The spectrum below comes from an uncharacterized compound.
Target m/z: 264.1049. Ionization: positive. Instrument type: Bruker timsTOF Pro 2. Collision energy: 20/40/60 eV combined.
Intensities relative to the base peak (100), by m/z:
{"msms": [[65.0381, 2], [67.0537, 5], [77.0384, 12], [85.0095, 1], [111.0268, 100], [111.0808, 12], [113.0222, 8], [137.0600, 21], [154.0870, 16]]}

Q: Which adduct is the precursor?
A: [M+H]+
Q: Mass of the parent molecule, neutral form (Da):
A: 263.0980
Q: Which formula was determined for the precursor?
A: C14H18NO2S+
Q: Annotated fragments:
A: 154.0870 C8H12NO2+, 137.0600 C8H9O2+, 111.0268 C6H7S+
Q: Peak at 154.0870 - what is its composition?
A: C8H12NO2+
Q: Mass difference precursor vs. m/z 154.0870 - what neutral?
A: C6H6S
Q: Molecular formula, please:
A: C14H17NO2S
Q: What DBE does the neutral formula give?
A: 7
Q: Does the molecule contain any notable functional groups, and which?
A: amide; furan; thiophene
Q: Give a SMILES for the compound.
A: Cc1oc(C)c(C(=O)NC(C)c2cccs2)c1C
